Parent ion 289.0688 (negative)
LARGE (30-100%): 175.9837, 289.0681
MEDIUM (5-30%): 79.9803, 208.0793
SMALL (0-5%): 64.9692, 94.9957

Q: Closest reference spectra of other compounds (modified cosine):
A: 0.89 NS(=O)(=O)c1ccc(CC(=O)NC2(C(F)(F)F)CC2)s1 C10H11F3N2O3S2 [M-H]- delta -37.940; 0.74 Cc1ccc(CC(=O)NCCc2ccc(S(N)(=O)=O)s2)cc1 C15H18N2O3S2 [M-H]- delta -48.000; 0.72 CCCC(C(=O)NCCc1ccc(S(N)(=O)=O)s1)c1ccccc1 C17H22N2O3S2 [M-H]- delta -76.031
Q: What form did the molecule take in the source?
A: [M-H]-
Q: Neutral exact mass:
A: 290.0759
Q: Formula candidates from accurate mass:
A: C11H18N2O3S2 (+0.7 ppm), C9H19ClO8 (-2.7 ppm), C6H13F3N6O2S (-4.1 ppm), C10H14F4O5 (-5.7 ppm); 53 CHNOPSFCl formulas within 10 ppm
Q: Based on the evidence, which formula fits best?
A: C11H18N2O3S2
Q: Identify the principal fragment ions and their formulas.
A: 208.0793 C11H14NOS-; 175.9837 C5H6NO2S2-; 79.9803 H2NO2S-
Q: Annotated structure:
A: CC(C)CC(=O)NCCc1ccc(S(N)(=O)=O)s1
Q: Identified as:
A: 3-methyl-N-[2-(5-sulfamoylthiophen-2-yl)ethyl]butanamide
Q: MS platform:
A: Bruker timsTOF Pro 2
Q: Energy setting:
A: 20 eV
Q: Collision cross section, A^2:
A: 171.1
